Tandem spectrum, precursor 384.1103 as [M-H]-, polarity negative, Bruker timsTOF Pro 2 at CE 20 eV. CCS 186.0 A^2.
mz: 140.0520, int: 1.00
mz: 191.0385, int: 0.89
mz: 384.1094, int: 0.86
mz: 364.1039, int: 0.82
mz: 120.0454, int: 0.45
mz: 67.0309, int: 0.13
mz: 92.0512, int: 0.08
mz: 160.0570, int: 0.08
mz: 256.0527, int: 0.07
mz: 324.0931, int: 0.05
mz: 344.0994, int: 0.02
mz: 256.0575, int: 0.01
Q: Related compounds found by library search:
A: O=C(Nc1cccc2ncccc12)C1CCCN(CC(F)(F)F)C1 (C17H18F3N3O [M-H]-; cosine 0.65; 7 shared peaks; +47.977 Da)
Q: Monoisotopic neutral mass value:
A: 385.1169
Q: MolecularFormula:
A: C18H19ClF3N3O
Q: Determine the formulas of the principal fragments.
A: 364.1039 C18H17ClF2N3O-; 324.0931 C18H15ClN3O-; 191.0385 C10H8ClN2-; 140.0520 C7H7FNO-
Q: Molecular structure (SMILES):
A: O=C(NCC(c1ccc(Cl)cc1)n1ccnc1)C1CCCC1C(F)(F)F
